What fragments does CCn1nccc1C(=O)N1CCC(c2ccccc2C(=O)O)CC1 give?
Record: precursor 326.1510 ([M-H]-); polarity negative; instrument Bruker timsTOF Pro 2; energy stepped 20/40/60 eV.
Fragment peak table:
HIGH (above 30% of base peak): 67.031 [C3H3N2-],186.092 [C12H12NO-],282.162 [C17H20N3O-],326.151 [C18H20N3O3-]
MID (5-30%): 95.062 [C5H7N2-],164.084 [C8H10N3O-]
LOW (below 5%): 68.051 [C4H6N-],108.045 [C6H6NO-],254.130 [C15H16N3O-]
Collision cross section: 181.8
